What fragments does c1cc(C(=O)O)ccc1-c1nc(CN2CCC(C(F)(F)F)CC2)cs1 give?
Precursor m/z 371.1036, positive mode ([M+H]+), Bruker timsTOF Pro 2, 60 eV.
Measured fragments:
70.996[45] 130.029[4] 147.027[4] 148.040[100] 152.068[4] 166.085[15] 174.055[3] 218.028[22]
CCS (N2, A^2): 187.0
